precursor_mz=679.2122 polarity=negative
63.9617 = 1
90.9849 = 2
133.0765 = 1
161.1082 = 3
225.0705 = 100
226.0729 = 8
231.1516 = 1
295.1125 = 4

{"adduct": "[2M-H]-", "neutral_mass": "340.1093", "formula": "C15H20N2O5S", "smiles": "Cc1ccc(NC(=O)C(C)(C)C(=O)O)cc1N1CCCS1(=O)=O", "instrument": "Bruker timsTOF Pro 2", "collision_energy": "60 eV", "ccs": "235.1"}
